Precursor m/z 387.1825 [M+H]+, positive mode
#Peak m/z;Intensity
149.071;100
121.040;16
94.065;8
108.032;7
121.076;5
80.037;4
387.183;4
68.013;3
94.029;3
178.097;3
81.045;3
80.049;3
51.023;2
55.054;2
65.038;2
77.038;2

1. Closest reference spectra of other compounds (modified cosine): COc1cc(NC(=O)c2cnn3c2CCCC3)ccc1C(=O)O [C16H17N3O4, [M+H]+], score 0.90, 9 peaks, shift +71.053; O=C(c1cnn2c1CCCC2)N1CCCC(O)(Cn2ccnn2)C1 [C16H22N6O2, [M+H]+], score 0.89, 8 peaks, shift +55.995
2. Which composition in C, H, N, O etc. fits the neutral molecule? C20H23FN4O3
3. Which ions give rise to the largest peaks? 149.071 C8H9N2O+; 121.076 C7H9N2+; 121.040 C6H5N2O+; 108.032 C5H4N2O+; 94.065 C6H8N+
4. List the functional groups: amide; benzene ring; piperazine; pyrazole; aryl fluoride
5. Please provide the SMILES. O=C(COc1ccccc1F)N1CCN(C(=O)c2cnn3c2CCCC3)CC1
6. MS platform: Orbitrap ID-X, MSn scans merged into one pseudo-MS2
7. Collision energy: stepped or merged NCE 20/30/40/60
